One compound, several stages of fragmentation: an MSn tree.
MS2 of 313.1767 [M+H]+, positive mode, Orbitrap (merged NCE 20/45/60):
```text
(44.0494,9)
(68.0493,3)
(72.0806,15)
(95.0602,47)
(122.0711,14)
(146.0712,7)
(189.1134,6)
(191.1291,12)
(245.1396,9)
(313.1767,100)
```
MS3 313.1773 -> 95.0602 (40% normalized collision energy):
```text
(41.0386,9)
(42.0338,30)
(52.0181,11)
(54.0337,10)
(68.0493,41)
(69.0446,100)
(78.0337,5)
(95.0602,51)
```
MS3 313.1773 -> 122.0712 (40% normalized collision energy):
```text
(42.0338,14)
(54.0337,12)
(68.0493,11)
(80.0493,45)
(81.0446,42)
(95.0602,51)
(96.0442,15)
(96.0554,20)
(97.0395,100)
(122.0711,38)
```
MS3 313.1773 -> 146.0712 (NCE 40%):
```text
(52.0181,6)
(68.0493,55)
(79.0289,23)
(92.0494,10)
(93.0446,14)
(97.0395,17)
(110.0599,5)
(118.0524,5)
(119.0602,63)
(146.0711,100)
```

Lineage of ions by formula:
C16H21N6O+ -(C11H14N4O)-> C5H7N2+
C16H21N6O+ -(C10H13N3O)-> C6H8N3+
C16H21N6O+ -(C8H13N3O)-> C8H8N3+
Empirical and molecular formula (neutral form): C16H20N6O
Suggested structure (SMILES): C1C2CN(c3ncccn3)CC2CN1C(=O)C(C)n1cccn1
